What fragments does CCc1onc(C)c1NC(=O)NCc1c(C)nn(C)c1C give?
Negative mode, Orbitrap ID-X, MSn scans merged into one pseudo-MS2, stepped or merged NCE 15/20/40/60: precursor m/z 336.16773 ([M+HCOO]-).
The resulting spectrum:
[
41.99834|29
44.99772|100
72.04508|3
84.04537|22
97.00429|6
125.07188|9
127.05130|41
220.09642|13
249.13539|45
261.12289|8
290.16167|72
]
